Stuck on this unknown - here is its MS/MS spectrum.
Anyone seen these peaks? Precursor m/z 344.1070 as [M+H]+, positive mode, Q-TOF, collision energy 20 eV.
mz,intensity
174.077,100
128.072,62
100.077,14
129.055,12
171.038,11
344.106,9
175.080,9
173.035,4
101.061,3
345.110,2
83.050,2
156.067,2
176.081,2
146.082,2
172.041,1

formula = C16H19ClFNO4
smiles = CC1CC(C(=O)NC(C)(C)c2cccc(Cl)c2F)OC1C(=O)O
